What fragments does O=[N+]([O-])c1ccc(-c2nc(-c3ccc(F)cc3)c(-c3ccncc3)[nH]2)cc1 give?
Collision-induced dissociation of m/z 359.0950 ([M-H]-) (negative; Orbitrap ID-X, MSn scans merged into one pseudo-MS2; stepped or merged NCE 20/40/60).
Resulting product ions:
260.0619   0.09
262.0775   0.03
273.0697   0.02
298.0773   0.03
299.0851   0.66
300.0930   0.81
301.1007   0.33
312.0930   0.19 "C20H11FN3-"
313.1008   0.36 "C20H12FN3-"
316.0877   0.14
317.0954   0.06
327.0799   0.44 "C20H10FN3O-"
328.0876   0.97 "C20H11FN3O-"
329.0954   0.19 "C20H12FN3O-"
345.0901   0.53
359.0932   1.00 "C20H12FN4O2-"
